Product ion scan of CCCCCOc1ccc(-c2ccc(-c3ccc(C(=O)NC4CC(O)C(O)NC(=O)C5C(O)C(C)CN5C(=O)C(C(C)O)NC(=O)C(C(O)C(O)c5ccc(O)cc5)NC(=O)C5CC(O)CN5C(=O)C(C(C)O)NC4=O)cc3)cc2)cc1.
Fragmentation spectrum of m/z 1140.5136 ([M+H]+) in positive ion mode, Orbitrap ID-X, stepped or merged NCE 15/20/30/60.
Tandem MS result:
strong (>30%): 68.0491 86.0597 100.0753 245.0957 259.1068 343.1695 [C24H23O2+]
medium (5-30%): 308.1222
